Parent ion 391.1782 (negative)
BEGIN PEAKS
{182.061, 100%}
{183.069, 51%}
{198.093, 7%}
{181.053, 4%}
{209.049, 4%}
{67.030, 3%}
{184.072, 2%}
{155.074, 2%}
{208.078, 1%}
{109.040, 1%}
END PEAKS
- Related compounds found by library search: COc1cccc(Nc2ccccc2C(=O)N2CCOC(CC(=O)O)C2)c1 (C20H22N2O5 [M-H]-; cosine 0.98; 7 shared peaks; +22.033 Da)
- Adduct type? [M-H]-
- Formulas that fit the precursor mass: C22H24N4O3 (+1.6 ppm), C12H25FN10O2S (-3.0 ppm), C19H28ClF3N2O (+3.2 ppm), C18H32O7S (-3.6 ppm), C18H20N10O (+8.5 ppm); 94 CHNOPSFCl formulas within 10 ppm
- What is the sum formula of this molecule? C22H24N4O3
- Which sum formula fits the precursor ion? C22H23N4O3-
- What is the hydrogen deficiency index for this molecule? 13
- Identify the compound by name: 3-methoxy-N-(2-{2-[(1H-pyrazol-1-yl)methyl]morpholine-4-carbonyl}phenyl)aniline
- Structure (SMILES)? COc1cccc(Nc2ccccc2C(=O)N2CCOC(Cn3cccn3)C2)c1
- MS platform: Bruker timsTOF Pro 2
- Which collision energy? 60 eV
- Collision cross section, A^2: 192.7
